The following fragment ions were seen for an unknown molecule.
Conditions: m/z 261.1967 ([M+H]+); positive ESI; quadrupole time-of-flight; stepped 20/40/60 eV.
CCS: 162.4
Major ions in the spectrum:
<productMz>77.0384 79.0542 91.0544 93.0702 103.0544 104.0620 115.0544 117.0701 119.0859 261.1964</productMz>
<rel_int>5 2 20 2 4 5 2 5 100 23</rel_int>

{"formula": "C16H24N2O", "groups": "amide, secondary amine, benzene ring", "smiles": "Cc1cccc(C)c1CNC1CCCC(C(N)=O)C1", "name": "3-{[(2,6-dimethylphenyl)methyl]amino}cyclohexane-1-carboxamide"}
